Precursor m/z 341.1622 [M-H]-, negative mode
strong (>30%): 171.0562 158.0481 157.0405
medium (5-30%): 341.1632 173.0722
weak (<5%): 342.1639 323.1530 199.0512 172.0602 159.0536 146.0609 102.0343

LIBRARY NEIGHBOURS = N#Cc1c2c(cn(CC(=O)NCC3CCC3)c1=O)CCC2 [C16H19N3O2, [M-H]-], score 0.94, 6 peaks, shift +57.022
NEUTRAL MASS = 342.1692
FORMULA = C18H22N4O3
FRAGMENTS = 173.0722 C10H9N2O-, 171.0562 C10H7N2O-, 158.0481 C9H6N2O-, 157.0405 C9H5N2O-, 146.0609 C9H8NO-
RDBE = 10
SMILES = N#Cc1c2c(cn(CC(=O)NCCCN3CCCC3=O)c1=O)CCC2
INSTRUMENT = Bruker timsTOF Pro 2
COLLISION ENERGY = 40 eV
CCS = 179.1
